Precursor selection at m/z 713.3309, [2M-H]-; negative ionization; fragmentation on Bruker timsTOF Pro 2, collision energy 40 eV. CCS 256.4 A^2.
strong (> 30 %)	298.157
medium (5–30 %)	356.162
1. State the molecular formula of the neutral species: C19H23N3O4
2. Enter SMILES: Cc1cc(C(=O)N2CCCC(n3cccn3)C2)cc(C)c1OCC(=O)O
